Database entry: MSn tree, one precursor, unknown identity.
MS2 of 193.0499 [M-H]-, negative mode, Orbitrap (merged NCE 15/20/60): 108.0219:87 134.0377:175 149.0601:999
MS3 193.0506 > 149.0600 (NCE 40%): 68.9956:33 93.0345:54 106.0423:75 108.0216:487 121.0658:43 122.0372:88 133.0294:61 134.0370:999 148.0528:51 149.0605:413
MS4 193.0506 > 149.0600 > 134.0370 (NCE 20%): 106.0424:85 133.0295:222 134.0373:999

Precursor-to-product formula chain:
C10H9O4- -(CO2)-> C9H9O2- -(CH3)-> C8H6O2-
What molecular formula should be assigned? C10H10O4
Top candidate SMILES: c12cccc(O)c1OCC(C(=O)O)C2
